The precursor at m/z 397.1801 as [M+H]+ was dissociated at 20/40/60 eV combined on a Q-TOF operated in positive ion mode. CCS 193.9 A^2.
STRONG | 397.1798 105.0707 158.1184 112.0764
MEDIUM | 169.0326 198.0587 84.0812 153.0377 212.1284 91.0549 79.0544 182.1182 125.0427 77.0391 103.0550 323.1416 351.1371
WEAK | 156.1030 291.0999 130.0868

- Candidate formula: C19H28N2O5S
- Inferred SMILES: CCOC(=O)C1CCN(C(=O)CCNS(=O)(=O)c2cc(C)ccc2C)CC1
